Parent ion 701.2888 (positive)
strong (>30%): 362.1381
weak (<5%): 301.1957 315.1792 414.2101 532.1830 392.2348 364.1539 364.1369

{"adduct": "[2M+Na]+", "neutral_mass": "339.1495", "formula": "C18H18FN5O", "instrument": "Bruker timsTOF Pro 2", "collision_energy": "40 eV", "ccs": "266.9"}
